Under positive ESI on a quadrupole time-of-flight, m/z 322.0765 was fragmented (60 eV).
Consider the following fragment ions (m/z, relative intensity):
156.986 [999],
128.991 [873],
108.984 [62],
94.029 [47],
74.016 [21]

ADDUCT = [M+H]+
NEUTRAL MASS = 321.0680
PRECURSOR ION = C15H14ClFN3O2+
FRAGMENTS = 156.986 C7H3ClFO+; 128.991 C6H3ClF+; 108.984 C6H2Cl+
FORMULA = C15H13ClFN3O2
RDBE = 10
GROUPS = amide, benzene ring, pyridine, aryl fluoride, aryl chloride
NAME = 4-(3-chloro-5-fluorobenzamido)-N,N-dimethylpyridine-2-carboxamide
SMILES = C(=O)(Nc1ccnc(C(=O)N(C)C)c1)c1cc(F)cc(Cl)c1
